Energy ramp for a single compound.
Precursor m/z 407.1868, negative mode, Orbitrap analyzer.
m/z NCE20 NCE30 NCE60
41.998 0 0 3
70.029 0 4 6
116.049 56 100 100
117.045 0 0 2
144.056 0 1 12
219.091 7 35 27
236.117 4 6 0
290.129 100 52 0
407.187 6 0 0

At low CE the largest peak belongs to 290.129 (C18H16N3O-); by high CE, 116.049 (C8H6N-) is largest.
Q: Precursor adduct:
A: [M-H]-
Q: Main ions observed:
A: 290.129 C18H16N3O-; 219.091 C15H11N2-; 144.056 C8H6N3-; 116.049 C8H6N-
Q: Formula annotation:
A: C26H24N4O
Q: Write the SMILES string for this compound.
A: O=C(CCn1ccc2ccccc21)NC(Cc1ccccc1)c1nc2ccccc2[nH]1
